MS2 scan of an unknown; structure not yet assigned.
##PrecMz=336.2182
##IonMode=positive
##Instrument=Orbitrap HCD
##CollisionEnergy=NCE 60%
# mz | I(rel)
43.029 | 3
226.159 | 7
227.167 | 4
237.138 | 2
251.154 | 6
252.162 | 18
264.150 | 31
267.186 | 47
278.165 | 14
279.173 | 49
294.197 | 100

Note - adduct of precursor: [M+H]+
Anyone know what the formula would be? C20H25N5
Any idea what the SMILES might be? c1c(C(C)(C)C)cc(C(N)=NC#N)nc1-c1cc(C(C)(C)C)ccn1
